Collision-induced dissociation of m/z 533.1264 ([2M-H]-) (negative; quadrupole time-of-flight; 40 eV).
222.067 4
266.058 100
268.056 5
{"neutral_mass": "267.0662", "formula": "C13H14ClNO3", "smiles": "CN(CC(=O)O)C(=O)C1CC1c1ccccc1Cl", "name": "2-{1-[2-(2-chlorophenyl)cyclopropyl]-N-methylformamido}acetic acid"}
